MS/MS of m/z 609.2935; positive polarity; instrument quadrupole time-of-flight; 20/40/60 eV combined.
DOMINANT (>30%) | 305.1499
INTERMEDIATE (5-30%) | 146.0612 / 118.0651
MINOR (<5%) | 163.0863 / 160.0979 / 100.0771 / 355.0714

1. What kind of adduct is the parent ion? [2M+H]+
2. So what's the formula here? C16H20N2O4
3. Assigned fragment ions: 305.1499 C16H21N2O4+, 163.0863 C9H11N2O+, 160.0979 C7H14NO3+, 146.0612 C9H8NO+, 118.0651 C8H8N+
4. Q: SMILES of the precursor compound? O=C(O)CC1(NC(=O)C2CC2c2cccnc2)CCCOC1
